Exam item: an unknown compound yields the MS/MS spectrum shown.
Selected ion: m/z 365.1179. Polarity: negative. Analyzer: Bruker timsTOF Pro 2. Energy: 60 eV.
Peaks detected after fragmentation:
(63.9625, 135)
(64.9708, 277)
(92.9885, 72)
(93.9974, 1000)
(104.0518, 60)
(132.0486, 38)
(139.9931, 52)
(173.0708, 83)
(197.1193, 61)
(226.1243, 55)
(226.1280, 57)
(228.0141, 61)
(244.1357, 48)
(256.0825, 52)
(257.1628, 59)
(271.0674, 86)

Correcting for [M-H]-, the parent compound comes out at 365.1179 + 1.0073 = 366.1252 Da.
Accurate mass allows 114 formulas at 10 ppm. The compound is C17H22N2O5S (+0.6 ppm, 8 rings plus double bonds).
Identify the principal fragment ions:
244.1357 C15H18NO2-, loss of C2H3NO3S
226.1243 C15H16NO-, loss of C2H5NO4S
139.9931 C6H4O2S-, loss of C11H17N2O3
104.0518 C7H6N-, loss of C10H15NO5S
93.9974 CH4NO2S-, loss of C16H17NO3
92.9885 CH3NO2S-, loss of C16H18NO3
64.9708 HO2S-, loss of C17H20N2O3
63.9625 O2S-, loss of C17H21N2O3
Here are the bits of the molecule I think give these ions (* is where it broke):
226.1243 *c1cccc(C(=O)N2C(*)CC3CCCCC32)c1
139.9931 *c1cccc(S(*)(=O)=O)c1
93.9974 *S(=O)(=O)NC
92.9885 *S(=O)(=O)NC
Assigned: 1-[3-(methylsulfamoyl)benzoyl]-octahydro-1H-indole-2-carboxylic acid / C17H22N2O5S / CNS(=O)(=O)c1cccc(C(=O)N2C(C(=O)O)CC3CCCCC32)c1
